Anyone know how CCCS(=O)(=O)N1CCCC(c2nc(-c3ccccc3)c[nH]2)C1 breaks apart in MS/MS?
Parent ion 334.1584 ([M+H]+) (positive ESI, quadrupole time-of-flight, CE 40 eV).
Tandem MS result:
83.0731:3[C5H9N+] 118.0655:6[C8H8N+] 145.0766:33[C9H9N2+] 157.0765:6[C10H9N2+] 158.0847:24[C10H10N2+] 170.0848:21[C11H10N2+] 171.0925:100[C11H11N2+] 183.0922:3[C12H11N2+] 184.0998:17[C12H12N2+] 185.1071:12[C12H13N2+] 195.0926:7[C13H11N2+] 197.1081:33[C13H13N2+] 199.1175:20 211.1240:4[C14H15N2+] 226.1347:36[C14H16N3+] 228.1504:9[C14H18N3+] 334.1595:59[C17H24N3O2S+]
Ion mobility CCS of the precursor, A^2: 179.0
